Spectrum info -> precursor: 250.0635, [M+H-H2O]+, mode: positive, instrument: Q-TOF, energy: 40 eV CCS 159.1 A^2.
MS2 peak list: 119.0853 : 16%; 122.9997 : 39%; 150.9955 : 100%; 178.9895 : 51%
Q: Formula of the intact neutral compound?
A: C13H14ClNO3
Q: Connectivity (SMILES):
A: CC(C)(O)CNC(=O)c1ccc(Cl)c2occc12
